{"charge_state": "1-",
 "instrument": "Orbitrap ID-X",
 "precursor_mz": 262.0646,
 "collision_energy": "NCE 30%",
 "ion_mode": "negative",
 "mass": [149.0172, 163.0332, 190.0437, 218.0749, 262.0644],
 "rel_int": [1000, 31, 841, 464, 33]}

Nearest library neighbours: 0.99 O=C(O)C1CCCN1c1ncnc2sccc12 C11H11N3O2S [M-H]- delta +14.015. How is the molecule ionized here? [M-H]-. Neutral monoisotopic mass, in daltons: 263.0728. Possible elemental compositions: C7H14ClN7S (-0.4 ppm), C7H13F4N3OS (+1.3 ppm), C12H13N3O2S (-3.7 ppm); 14 CHNOPSFCl formulas within 5 ppm. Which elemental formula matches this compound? C12H13N3O2S. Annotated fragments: 218.0749 C11H12N3S-; 190.0437 C9H8N3S-; 163.0332 C8H7N2S-; 149.0172 C7H5N2S-. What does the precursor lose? CO2 (carbon dioxide) to 218.0749. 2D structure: Cc1cc2c(N3CCCC3C(=O)O)ncnc2s1.
